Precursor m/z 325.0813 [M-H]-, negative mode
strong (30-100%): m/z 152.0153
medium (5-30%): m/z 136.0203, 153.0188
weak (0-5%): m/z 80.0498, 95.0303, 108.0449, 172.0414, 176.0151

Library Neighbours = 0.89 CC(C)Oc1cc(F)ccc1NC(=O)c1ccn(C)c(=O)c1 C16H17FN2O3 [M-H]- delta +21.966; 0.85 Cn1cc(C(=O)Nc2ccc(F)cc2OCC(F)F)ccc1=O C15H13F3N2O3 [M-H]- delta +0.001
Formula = C15H13F3N2O3
Smiles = Cn1ccc(C(=O)Nc2ccc(F)cc2OCC(F)F)cc1=O
Instrument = Bruker timsTOF Pro 2
Collision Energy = 60 eV
Ccs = 170.4
